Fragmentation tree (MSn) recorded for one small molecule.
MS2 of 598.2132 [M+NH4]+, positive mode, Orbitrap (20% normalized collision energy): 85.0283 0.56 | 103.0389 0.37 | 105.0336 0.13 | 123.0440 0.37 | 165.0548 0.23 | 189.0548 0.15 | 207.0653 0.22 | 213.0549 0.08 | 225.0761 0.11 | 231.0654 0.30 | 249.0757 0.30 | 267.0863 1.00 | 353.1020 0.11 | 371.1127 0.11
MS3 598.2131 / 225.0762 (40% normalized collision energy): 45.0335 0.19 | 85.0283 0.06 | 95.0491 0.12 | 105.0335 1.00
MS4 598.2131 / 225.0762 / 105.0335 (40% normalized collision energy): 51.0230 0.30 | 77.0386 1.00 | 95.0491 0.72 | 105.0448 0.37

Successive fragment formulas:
C27H36NO14+, minus C16H23NO9 gives C11H13O5+, minus C4H8O4 gives C7H5O+
Empirical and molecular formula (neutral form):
C27H32O14
What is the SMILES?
O=C(OCC1OC(Oc2ccc(O)cc2COC(=O)C2(O)C(O)CCC(O)C2O)C(O)C(O)C1O)c1ccccc1
